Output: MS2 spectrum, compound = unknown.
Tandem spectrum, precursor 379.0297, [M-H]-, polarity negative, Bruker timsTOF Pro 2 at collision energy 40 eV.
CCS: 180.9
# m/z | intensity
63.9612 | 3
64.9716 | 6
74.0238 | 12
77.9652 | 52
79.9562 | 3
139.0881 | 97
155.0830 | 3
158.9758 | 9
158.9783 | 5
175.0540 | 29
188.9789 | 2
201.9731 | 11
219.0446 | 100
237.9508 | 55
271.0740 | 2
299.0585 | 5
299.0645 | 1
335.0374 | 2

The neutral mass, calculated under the [M-H]- assumption, is 379.0297 + 1.0073 = 380.0370 Da.
Of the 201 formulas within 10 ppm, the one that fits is C14H18Cl2N2O4S (+1.4 ppm, RDBE 6).
Which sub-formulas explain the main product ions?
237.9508 C7H6Cl2NO2S-, loss of C7H11NO2
219.0446 C7H11N2O4S-, loss of C7H6Cl2
201.9731 C7H5ClNO2S-, loss of C7H12ClNO2
175.0540 C6H11N2O2S-, loss of C8H6Cl2O2
139.0881 C7H11N2O-, loss of C7H6Cl2O3S
77.9652 NO2S-, loss of C14H17Cl2NO2
74.0238 C2H4NO2-, loss of C12H13Cl2NO2S; glycinate
Fragment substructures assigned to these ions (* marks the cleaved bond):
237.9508 *NS(=O)(=O)c1c(Cl)ccc(C)c1Cl
219.0446 *S(=O)(=O)NC1CCN(CC(=O)O)CC1
175.0540 *CN1CCC(NS(*)(=O)=O)CC1
139.0881 *NC1CCN(CC(*)=O)CC1
Final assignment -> 2-[4-(2,6-dichloro-3-methylbenzenesulfonamido)piperidin-1-yl]acetic acid, C14H18Cl2N2O4S, Cc1ccc(Cl)c(S(=O)(=O)NC2CCN(CC(=O)O)CC2)c1Cl
